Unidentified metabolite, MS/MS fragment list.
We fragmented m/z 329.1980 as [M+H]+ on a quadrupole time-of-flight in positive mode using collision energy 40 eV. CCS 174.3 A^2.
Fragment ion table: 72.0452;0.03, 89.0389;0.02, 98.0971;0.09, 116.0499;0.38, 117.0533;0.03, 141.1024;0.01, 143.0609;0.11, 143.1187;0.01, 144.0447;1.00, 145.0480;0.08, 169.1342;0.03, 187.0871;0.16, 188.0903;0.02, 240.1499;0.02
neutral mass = 328.1899
precursor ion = C18H25N4O2+
fragments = 187.0871 C11H11N2O+, 144.0447 C9H6NO+, 143.0609 C9H7N2+, 116.0499 C8H6N+, 98.0971 C6H12N+
formula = C18H24N4O2
rdbe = 9
groups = amide, urea, benzene ring, indole, piperazine
smiles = CN(C)C(=O)N1CCN(C(=O)c2cccc3cc[nH]c23)C(C)(C)C1
